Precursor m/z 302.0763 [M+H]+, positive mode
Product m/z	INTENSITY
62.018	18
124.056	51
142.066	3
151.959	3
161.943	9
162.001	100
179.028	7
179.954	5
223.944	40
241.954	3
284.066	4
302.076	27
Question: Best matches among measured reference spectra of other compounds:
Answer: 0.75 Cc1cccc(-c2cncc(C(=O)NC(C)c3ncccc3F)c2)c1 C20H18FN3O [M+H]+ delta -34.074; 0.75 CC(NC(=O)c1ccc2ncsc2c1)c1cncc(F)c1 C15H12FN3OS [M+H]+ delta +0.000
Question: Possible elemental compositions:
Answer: C10H15F3NO4P (-0.2 ppm), C11H15ClF3NO3 (-0.8 ppm), C15H12FN3OS (+1.7 ppm); 19 CHNOPSFCl formulas within 5 ppm
Question: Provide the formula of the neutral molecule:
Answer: C15H12FN3OS
Question: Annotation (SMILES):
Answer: CC(NC(=O)c1ccc2ncsc2c1)c1ncccc1F
Question: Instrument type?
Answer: Orbitrap ID-X
Question: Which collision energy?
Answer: 20% (normalized)
